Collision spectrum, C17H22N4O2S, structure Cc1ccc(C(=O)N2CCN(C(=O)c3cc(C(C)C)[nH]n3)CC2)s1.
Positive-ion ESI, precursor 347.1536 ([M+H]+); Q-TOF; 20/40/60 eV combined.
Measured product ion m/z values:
strong (>30%): 125.0063
medium (5-30%): 347.1551 249.1355 137.0719
weak (<5%): 97.0115
